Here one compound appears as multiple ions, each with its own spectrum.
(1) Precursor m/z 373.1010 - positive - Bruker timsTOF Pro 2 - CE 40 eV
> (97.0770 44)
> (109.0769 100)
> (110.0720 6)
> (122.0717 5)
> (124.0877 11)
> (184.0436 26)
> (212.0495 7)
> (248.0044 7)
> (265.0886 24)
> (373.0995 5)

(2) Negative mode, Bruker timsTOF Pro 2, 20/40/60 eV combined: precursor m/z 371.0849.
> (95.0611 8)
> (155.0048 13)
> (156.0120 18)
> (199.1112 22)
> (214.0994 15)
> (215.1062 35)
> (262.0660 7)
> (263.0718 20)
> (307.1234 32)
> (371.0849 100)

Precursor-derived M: 372.0937 from 373.1010 as [M+H]+; 372.0922 from 371.0849 as [M-H]-.
Question: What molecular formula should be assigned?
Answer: C14H20N4O4S2
Question: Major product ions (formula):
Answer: from the [M-H]- precursor, 262.0660 C12H12N3O2S-, 156.0120 C6H6NO2S-, 95.0611 C5H7N2-
Question: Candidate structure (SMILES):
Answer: CN(C)S(=O)(=O)c1ccc(S(=O)(=O)NCc2cn(C)nc2C)cc1
